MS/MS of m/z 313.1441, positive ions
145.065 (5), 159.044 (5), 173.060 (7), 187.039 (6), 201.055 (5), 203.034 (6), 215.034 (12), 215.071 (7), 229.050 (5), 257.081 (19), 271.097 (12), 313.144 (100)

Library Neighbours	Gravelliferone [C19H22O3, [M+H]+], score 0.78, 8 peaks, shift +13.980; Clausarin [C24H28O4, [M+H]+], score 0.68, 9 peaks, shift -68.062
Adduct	[M+H]+
Formula	C19H20O4
Fragments	271.097 C16H15O4+, 257.081 C15H13O4+, 215.071 C13H11O3+, 215.034 C12H7O4+, 173.060 C11H9O2+
Rdbe	10
Name	nor-Dentatin
Smiles	o1c(=O)ccc2c(O)c3c(c(C(C)(C)C=C)c12)OC(C)(C)C=C3
Main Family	Rutaceae
Instrument	Orbitrap ID-X
Collision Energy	NCE 20/30/45/60 merged
